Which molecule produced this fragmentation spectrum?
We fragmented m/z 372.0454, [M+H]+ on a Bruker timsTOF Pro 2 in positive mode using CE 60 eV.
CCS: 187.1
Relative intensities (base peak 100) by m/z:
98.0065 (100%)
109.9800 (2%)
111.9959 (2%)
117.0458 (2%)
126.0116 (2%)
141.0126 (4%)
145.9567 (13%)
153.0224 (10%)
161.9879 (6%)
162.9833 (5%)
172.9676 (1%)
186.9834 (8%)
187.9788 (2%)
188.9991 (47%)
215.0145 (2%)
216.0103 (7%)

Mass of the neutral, [M+H]+ basis: 372.0454 - 1.0073 = 371.0381 Da
Mass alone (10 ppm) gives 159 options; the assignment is C14H15Cl2N5OS, error +1.9 ppm, RDBE 9.
Fragment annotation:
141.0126 C5H5N2OS+, loss of C9H11Cl2N3
98.0065 C4H4NS+, loss of C10H12Cl2N4O
Possible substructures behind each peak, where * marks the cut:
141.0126 *C(=O)NCc1nccs1
98.0065 *Cc1nccs1
The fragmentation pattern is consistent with N(Cc1nccs1)C(=O)N1CCN(c2ncc(Cl)cc2Cl)CC1, formula C14H15Cl2N5OS.
